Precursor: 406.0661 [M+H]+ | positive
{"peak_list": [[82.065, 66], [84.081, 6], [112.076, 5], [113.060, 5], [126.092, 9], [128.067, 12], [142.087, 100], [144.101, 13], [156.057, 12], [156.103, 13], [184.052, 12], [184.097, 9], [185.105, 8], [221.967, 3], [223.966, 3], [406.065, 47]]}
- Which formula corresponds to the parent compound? C19H20BrNO4
- Assign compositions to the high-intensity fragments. 144.101 C7H14NO2+, 142.087 C7H12NO2+, 82.065 C5H8N+
- SMILES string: COC(=O)C1CCN(C(=O)COc2ccc3ccccc3c2Br)CC1
- Which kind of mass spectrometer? Bruker timsTOF Pro 2
- Energy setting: 20/40/60 eV combined
- Collision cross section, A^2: 187.6
